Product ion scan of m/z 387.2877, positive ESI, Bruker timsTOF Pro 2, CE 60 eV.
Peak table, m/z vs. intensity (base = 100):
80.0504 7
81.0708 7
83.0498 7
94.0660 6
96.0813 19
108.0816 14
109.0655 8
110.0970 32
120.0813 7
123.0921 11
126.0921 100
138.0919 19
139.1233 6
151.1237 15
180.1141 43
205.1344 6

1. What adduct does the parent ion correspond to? [M+H]+
2. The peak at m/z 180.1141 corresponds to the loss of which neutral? C12H21N3
3. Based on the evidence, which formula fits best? C21H34N6O
4. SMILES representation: C1(Cc2nc(C3CCCCCC3)no2)CCCN(Cc2nnc(C)n2CC)C1
